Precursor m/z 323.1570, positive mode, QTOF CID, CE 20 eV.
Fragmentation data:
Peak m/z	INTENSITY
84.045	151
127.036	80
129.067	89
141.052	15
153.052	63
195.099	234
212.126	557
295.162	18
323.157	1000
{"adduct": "[M+H]+", "neutral_mass": "322.1493", "precursor_ion": "C17H21F2N2O2+", "fragments": "212.126 C12H16F2N+; 195.099 C12H13F2+; 129.067 C5H9N2O2+; 127.036 C7H5F2+; 84.045 C4H6NO+", "formula": "C17H20F2N2O2", "rdbe": "8", "groups": "amide, lactam, benzene ring, aryl fluoride", "smiles": "O=C1CCC(C(=O)NCC2(c3c(F)cccc3F)CCCC2)N1"}
